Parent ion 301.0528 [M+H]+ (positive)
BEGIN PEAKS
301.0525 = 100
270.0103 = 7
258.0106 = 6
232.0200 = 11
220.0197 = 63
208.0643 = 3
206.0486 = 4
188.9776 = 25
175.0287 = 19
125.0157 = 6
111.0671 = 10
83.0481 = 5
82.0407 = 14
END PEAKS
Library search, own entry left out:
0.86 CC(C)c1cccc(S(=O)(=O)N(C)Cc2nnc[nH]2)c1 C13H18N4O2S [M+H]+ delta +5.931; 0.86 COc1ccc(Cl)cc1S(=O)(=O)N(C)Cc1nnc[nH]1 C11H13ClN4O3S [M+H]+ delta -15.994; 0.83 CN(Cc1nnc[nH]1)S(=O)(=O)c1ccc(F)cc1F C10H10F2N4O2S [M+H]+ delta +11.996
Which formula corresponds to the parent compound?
C11H13ClN4O2S
Give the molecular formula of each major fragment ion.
232.0200 C9H11ClNO2S+, 220.0197 C8H11ClNO2S+, 188.9776 C7H6ClO2S+, 175.0287 C4H7N4O2S+, 82.0407 C3H4N3+
Any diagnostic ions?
125.0157 = chlorobenzyl
Compound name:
2-chloro-N,3-dimethyl-N-[(4H-1,2,4-triazol-3-yl)methyl]benzene-1-sulfonamide
Structure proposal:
Cc1cccc(S(=O)(=O)N(C)Cc2nnc[nH]2)c1Cl
Which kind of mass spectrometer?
Bruker timsTOF Pro 2
Collision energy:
20 eV
CCS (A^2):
165.8
